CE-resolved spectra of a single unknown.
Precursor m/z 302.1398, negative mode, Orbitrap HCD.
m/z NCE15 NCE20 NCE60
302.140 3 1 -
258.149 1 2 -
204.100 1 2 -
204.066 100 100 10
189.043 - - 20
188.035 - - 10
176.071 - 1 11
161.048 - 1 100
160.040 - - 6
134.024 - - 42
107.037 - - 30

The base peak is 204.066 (C11H10NO3-) when the collision energy is low and 161.048 (C9H7NO2-) when it is high.
Adduct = [M-H]-
Formula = C17H21NO4
Smiles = COc1ccc(NC(=O)C2CC(=O)OC23CCCCC3)cc1
